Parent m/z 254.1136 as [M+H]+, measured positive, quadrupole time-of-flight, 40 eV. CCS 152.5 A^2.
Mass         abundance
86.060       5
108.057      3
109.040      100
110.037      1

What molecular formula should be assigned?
C11H15N3O4
Proposed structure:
Cc1cc(C(=O)N2CCOCC2CC(=O)O)n[nH]1
